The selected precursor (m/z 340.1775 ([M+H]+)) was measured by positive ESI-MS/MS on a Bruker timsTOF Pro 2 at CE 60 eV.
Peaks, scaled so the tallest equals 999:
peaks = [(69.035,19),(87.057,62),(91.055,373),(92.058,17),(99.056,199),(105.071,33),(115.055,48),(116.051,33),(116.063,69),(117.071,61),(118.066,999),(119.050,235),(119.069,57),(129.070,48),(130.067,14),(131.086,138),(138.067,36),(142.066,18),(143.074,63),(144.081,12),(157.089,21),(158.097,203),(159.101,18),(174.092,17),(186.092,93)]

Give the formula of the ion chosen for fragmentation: C18H22N5O2+
Propose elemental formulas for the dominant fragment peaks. 158.097 C11H12N+, 118.066 C8H8N+, 91.055 C7H7+
Any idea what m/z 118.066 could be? C8H8N+
Neutral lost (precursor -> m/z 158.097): C7H10N4O2
State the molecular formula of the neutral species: C18H21N5O2
Predicted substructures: urea; benzene ring; imidazole
Translate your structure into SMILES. Cc1ccc(-c2nc(CCNC(=O)NCCn3ccnc3)co2)cc1
